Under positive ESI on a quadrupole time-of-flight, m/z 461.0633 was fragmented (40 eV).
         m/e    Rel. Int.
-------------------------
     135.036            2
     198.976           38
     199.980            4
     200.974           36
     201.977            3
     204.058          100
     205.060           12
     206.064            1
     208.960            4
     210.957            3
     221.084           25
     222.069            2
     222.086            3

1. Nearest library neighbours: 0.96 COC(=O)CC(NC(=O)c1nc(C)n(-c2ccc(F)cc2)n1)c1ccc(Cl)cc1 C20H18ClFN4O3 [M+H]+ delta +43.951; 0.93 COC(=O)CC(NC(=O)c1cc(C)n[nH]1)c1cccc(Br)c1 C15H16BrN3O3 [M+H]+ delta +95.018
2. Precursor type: [M+H]+
3. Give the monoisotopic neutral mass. 460.0546
4. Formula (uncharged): C20H18BrFN4O3
5. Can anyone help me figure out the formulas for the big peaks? 221.084 C10H10FN4O+, 208.960 C9H6BrO+, 204.058 C10H7FN3O+
6. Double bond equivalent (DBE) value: 13
7. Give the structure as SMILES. COC(=O)CC(NC(=O)c1nc(C)n(-c2ccc(F)cc2)n1)c1ccc(Br)cc1
